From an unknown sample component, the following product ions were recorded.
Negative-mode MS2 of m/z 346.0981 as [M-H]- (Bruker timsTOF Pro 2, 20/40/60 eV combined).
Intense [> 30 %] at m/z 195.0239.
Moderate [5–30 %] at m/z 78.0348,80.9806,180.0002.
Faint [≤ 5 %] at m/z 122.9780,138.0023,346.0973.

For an [M-H]- ion, the uncharged species has mass 346.0981 + 1.0073 = 347.1054 Da.
Exam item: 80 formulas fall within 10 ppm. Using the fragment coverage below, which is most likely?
C15H17N5O3S +0.5 ppm, 100%
C12H18FN5O4S -2.8 ppm, 100%
C10H18ClN9OS +2.9 ppm, 100%
Fragment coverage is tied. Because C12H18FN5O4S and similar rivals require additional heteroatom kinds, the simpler C15H17N5O3S is chosen (+0.5 ppm; RDBE 10).
Subformula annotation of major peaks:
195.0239 C8H7N2O2S-, loss of C7H9N3O
78.0348 C5H4N-, loss of C10H12N4O3S
Portions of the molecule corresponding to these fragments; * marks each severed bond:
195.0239 *c1cc2c(=O)n(C)c(=O)n(C)c2s1
Result: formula C15H17N5O3S, SMILES C(CCNC(=O)c1cc2c(=O)n(C)c(=O)n(C)c2s1)n1ccnc1
